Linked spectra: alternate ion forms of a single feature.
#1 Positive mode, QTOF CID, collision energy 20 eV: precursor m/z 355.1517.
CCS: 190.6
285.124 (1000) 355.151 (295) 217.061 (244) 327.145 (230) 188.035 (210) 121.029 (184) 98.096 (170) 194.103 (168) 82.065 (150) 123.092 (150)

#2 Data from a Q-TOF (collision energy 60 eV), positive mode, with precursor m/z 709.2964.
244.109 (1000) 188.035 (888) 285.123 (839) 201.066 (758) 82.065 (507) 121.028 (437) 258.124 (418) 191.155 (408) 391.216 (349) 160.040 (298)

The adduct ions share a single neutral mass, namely 354.1444 from 355.1517 as [M+H]+; 354.1446 from 709.2964 as [2M+H]+.
Formula	C17H18N6O3
Fragments	from the [M+H]+ precursor, 285.124 C16H17N2O3+, 217.061 C11H9N2O3+, 194.103 C8H12N5O+, 188.035 C10H6NO3+, 98.096 C6H12N+
Smiles	O=C(c1cc(-c2cccc(O)c2)on1)N1CCC(Cc2nnn[nH]2)CC1
Name	3-(3-{4-[(1H-1,2,3,4-tetrazol-5-yl)methyl]piperidine-1-carbonyl}-1,2-oxazol-5-yl)phenol
